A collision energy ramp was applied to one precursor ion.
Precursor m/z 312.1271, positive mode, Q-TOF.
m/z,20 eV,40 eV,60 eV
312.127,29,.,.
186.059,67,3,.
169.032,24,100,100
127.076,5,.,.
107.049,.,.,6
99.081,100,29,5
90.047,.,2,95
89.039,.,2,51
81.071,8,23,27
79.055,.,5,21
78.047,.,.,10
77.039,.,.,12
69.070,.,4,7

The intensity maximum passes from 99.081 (C6H11O+) at low energy to 169.032 (C8H9O2S+) at high energy.
Precursor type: [M+H]+. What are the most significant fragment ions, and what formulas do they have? 186.059 C8H12NO2S+; 169.032 C8H9O2S+; 99.081 C6H11O+; 90.047 C7H6+; 89.039 C7H5+; 81.071 C6H9+; 79.055 C6H7+; 77.039 C6H5+. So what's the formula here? C15H21NO4S. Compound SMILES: CC1(C(=O)NCc2cccc(S(C)(=O)=O)c2)CCOCC1.
